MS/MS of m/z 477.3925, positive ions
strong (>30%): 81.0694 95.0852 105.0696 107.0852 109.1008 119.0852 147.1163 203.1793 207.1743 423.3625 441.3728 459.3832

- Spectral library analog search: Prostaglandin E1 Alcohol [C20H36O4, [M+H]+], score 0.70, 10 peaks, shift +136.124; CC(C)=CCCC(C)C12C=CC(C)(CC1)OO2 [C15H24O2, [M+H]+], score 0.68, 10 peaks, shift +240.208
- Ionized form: [M+H]+
- Neutral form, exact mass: 476.3866
- Determine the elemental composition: C30H52O4
- Which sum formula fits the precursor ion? C30H53O4+
- What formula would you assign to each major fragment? 423.3625 C30H47O+, 207.1743 C14H23O+, 105.0696 C8H9+
- Chemical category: Triterpenoids
- Structure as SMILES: CC(C)=CCCC(C)(O)C1CCC2(C)C1C(O)CC1C3(C)CCC(O)C(C)(C)C3C(O)CC12C
- Which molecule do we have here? Protopanaxatriol
- MS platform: Orbitrap ID-X, MSn scans merged into one pseudo-MS2
- CE: stepped or merged NCE 20/40/60/75
